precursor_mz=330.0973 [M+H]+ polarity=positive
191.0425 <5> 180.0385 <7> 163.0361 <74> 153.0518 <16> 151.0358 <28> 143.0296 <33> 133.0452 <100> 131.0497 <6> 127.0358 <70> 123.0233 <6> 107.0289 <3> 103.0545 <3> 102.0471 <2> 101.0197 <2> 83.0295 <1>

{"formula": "C15H17F2NO3S", "groups": "amide, sulfone, benzene ring, aryl fluoride", "smiles": "CC1(NC(=O)C2CC2c2cccc(F)c2F)CCS(=O)(=O)C1", "instrument": "Bruker timsTOF Pro 2", "collision_energy": "60 eV", "ccs": "173.7"}
